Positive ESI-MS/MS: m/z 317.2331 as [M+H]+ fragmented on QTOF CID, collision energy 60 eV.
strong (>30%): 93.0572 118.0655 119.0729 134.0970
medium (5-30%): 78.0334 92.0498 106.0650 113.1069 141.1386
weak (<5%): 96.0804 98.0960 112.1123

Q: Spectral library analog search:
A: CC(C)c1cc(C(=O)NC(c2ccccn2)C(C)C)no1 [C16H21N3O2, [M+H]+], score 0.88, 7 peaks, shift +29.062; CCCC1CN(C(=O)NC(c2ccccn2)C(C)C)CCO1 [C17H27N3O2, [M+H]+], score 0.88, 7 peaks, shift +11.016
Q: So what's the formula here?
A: C18H28N4O
Q: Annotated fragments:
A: 134.0970 C9H12N+, 118.0655 C8H8N+, 93.0572 C6H7N+
Q: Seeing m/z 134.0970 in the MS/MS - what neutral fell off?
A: C9H17N3O
Q: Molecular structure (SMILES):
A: CC(C)C(NC(=O)N1CCC2CCC(C1)N2C)c1ccccn1
Q: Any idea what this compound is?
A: 9-methyl-N-[2-methyl-1-(pyridin-2-yl)propyl]-3,9-diazabicyclo[4.2.1]nonane-3-carboxamide
